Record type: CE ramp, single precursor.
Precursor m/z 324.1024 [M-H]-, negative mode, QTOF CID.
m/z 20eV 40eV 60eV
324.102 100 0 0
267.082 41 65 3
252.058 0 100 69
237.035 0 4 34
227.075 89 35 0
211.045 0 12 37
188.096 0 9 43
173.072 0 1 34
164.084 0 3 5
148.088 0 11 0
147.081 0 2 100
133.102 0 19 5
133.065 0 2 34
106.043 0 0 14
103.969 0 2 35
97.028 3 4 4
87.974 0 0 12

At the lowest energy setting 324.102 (C14H18N3O4S-) is the base peak; at the highest, 147.081 (C10H11O-) is.
1. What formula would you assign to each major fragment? 237.035 C10H9N2O3S-, 227.075 C11H15O3S-, 211.045 C10H11O3S-, 147.081 C10H11O-, 133.102 C10H13-
2. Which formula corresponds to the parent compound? C14H19N3O4S
3. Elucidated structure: COc1cc(C(C)C)c(S(=O)(=O)Nc2nnc(C)o2)cc1C
4. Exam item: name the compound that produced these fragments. 4-methoxy-5-methyl-N-(5-methyl-1,3,4-oxadiazol-2-yl)-2-(propan-2-yl)benzene-1-sulfonamide
